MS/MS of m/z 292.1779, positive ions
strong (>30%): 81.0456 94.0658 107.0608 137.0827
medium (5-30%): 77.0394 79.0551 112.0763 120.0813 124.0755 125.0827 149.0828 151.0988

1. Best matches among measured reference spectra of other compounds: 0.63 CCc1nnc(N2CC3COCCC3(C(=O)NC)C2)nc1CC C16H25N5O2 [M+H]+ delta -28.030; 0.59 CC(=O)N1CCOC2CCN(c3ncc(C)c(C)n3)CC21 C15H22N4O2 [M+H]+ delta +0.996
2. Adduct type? [M+H]+
3. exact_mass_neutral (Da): 291.1695
4. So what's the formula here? C14H21N5O2
5. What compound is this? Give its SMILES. CNc1cc(N2CCC3(CC2)CC(O)CNC3=O)ncn1
6. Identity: 4-hydroxy-9-[6-(methylamino)pyrimidin-4-yl]-2,9-diazaspiro[5.5]undecan-1-one
7. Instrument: Bruker timsTOF Pro 2
8. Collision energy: 60 eV
